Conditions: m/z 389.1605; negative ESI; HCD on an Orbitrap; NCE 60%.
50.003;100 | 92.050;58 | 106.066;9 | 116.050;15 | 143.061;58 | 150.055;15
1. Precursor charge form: [M-H]-
2. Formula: C22H22N4O3
3. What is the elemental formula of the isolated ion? C22H21N4O3-
4. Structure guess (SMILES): n1(-c2ccccc2)cc(C(=O)Nc2cccc(C(=O)N3CCOCC3)c2C)cn1
